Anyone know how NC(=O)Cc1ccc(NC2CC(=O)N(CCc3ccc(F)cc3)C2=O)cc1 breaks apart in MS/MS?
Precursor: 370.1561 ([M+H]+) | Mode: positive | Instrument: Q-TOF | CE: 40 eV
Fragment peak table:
• 325.135 → 1.00 C19H18FN2O2+
• 106.065 → 0.50 C7H8N+
• 177.103 → 0.41 C10H13N2O+
• 132.081 → 0.27 C9H10N+
• 123.061 → 0.26 C8H8F+
• 133.053 → 0.14
• 161.072 → 0.08
• 105.058 → 0.07 C7H7N+
CCS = 188.6
